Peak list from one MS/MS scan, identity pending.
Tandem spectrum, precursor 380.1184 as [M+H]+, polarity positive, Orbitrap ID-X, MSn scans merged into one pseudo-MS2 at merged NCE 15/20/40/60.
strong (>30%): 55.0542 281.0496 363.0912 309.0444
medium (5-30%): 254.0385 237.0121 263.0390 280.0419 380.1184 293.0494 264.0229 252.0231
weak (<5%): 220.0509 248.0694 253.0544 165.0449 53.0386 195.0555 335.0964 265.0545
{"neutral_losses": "H3N (ammonia) to 363.0912", "formula": "C19H17N5O2S", "class": "Phenylpyridines", "name": "BAY 60-6583", "smiles": "N#Cc1c(N)nc(SCC(N)=O)c(C#N)c1-c1ccc(OCC2CC2)cc1"}
